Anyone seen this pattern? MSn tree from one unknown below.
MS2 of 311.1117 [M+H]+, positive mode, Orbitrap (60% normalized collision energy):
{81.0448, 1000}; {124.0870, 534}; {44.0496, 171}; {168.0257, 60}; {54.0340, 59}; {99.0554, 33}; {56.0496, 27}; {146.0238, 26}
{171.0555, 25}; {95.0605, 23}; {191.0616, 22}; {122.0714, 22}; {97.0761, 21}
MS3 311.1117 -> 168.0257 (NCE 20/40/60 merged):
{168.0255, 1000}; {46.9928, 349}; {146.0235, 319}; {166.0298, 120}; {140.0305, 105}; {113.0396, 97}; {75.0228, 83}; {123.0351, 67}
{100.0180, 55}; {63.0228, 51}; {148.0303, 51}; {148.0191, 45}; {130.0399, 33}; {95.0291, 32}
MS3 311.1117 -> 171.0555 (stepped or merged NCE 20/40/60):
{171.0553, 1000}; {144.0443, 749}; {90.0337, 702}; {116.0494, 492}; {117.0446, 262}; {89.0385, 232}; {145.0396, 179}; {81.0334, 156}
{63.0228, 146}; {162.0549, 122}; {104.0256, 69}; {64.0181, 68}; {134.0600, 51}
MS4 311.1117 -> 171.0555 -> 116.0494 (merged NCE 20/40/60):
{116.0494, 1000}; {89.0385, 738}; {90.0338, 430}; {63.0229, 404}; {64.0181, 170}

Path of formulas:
C14H14F3N4O+ -(C6H10FN3)-> C8H4F2NO+
Predicted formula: C14H13F3N4O
Output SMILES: O=C(Nc1ccccc1C(F)(F)F)N1CCn2cncc2C1
Q: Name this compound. N-[2-(trifluoromethyl)phenyl]-5H,6H,7H,8H-imidazo[1,5-a]pyrazine-7-carboxamide
